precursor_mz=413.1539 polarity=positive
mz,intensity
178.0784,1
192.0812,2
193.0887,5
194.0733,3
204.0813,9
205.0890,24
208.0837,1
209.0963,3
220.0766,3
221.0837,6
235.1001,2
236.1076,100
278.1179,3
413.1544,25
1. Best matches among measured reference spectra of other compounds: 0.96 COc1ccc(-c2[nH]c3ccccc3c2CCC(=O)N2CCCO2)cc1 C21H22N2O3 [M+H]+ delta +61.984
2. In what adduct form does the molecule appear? [M+H]+
3. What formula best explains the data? C22H24N2O4S
4. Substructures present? amide; sulfone; methoxy; benzene ring; indole
5. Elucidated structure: COc1ccc(-c2[nH]c3ccccc3c2CCC(=O)NC2CCS(=O)(=O)C2)cc1
6. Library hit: N-(1,1-dioxo-1lambda6-thiolan-3-yl)-3-[2-(4-methoxyphenyl)-1H-indol-3-yl]propanamide
7. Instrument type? Bruker timsTOF Pro 2
8. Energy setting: 20/40/60 eV combined
9. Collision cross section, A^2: 189.3
